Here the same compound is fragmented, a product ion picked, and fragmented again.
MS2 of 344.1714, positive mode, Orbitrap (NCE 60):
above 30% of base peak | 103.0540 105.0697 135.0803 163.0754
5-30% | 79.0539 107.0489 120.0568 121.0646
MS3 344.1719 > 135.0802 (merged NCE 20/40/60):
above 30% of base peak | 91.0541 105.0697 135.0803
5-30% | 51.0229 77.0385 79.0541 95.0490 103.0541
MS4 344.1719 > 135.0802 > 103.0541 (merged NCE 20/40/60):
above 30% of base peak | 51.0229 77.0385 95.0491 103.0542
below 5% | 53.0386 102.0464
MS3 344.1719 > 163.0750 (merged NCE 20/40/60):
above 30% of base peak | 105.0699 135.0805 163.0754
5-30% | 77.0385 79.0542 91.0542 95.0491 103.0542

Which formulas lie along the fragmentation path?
C17H22N5O3+ -(C8H11N5O2)-> C9H11O+ -(CH4O)-> C8H7+
C17H22N5O3+ -(C7H11N5O)-> C10H11O2+
Note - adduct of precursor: [M+H]+
Neutral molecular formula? C17H21N5O3
Molecular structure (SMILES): COc1ccc2c(c1)C(n1cc(CN3CCNC(=O)C3)nn1)CCO2
